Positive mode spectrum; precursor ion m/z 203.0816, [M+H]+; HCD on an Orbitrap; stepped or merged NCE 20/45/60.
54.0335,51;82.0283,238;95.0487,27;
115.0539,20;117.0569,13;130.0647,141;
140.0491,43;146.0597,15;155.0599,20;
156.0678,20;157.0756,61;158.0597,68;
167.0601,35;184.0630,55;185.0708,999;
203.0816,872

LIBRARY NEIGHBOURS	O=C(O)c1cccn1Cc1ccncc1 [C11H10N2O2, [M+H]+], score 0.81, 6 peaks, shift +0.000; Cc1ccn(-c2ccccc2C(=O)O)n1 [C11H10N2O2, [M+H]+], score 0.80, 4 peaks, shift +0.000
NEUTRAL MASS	202.0742
CANDIDATE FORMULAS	C11H10N2O2 (+0.5 ppm), C8H14ClF3 (+3.5 ppm), C6H13F3N2S (-4.1 ppm), C6H11ClN6 (+4.7 ppm)
FORMULA	C11H10N2O2
PRECURSOR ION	C11H11N2O2+
FRAGMENTS	185.0708 C11H9N2O+; 184.0630 C11H8N2O+; 167.0601 C11H7N2+; 158.0597 C10H8NO+; 157.0756 C10H9N2+
CLASS	Diazanaphthalenes / Benzodiazines
NP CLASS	Alkaloids > Anthranilic acid alkaloids
GROUPS	alcohol, benzene ring, pyrimidine
SMILES	O=c1c2ccccc2nc2n1CCC2O
NAME	Vasicinone
REPORTED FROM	Justicia adhatoda, Peganum harmala, Peganum nigellastrum, Nitraria sibirica and others
